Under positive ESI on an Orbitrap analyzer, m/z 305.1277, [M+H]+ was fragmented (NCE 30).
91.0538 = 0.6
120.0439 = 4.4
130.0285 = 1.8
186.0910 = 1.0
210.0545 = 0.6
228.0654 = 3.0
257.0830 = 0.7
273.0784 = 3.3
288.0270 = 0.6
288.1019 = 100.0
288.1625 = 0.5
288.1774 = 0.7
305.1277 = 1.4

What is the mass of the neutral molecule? 304.1212. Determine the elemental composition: C19H16N2O2. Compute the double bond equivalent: 13. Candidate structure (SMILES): COc1ccc(C=Nc2ccccc2C(N)=O)c2ccccc12.
